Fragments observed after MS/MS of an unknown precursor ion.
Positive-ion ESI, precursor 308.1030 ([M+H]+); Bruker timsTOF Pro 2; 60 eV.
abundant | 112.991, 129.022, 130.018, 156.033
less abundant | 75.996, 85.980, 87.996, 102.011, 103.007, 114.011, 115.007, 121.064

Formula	C12H14ClN7O
Smiles	CN1CCn2c(CN(C)c3ncc(Cl)cn3)nnc2C1=O
